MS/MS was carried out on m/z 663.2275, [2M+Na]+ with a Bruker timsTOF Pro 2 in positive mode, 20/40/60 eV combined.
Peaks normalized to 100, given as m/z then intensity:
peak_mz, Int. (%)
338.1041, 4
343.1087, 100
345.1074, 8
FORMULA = C16H20N2O3S
FRAGMENTS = 343.1087 C16H20N2NaO3S+
